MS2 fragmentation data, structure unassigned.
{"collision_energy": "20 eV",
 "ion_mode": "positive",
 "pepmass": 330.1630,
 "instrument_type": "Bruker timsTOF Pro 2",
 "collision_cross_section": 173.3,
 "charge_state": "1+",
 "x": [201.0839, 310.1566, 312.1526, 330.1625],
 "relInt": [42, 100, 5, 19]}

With [M+H]+ as the ion type, we get M = 330.1630 - 1.0073 = 329.1557.
formula_candidates=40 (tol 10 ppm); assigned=C15H21F2N3O3; error=+1.9 ppm; rdbe=6
Subformula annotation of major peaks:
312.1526 C15H20F2N3O2+, loss of water (H2O)
310.1566 C15H21FN3O3+, loss of hydrogen fluoride (FH)
201.0839 C9H11F2N2O+, loss of C6H11NO2
Here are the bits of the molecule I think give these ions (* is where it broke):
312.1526 *C(=O)C1CCCN(C(=O)c2nn(CC(C)C)cc2C(F)F)C1
201.0839 *C(=O)c1nn(CC(C)C)cc1C(F)F
Verdict: 1-[4-(difluoromethyl)-1-(2-methylpropyl)-1H-pyrazole-3-carbonyl]piperidine-3-carboxylic acid, formula C15H21F2N3O3, SMILES CC(C)Cn1cc(C(F)F)c(C(=O)N2CCCC(C(=O)O)C2)n1.
The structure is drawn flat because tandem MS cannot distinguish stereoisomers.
